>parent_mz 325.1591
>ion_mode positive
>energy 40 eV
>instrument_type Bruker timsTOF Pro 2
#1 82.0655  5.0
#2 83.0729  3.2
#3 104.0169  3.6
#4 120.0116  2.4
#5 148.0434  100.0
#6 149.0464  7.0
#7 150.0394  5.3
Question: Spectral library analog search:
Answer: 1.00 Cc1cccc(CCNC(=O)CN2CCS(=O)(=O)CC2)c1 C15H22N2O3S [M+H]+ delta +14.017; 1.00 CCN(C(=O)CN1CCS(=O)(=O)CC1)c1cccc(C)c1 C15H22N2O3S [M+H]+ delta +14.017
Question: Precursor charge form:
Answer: [M+H]+
Question: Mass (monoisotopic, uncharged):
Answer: 324.1508
Question: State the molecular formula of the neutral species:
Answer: C16H24N2O3S
Question: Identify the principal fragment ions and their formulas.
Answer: 148.0434 C5H10NO2S+, 104.0169 C3H6NOS+, 83.0729 C5H9N+, 82.0655 C5H8N+
Question: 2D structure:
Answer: CCc1cccc(CC)c1NC(=O)CN1CCS(=O)(=O)CC1
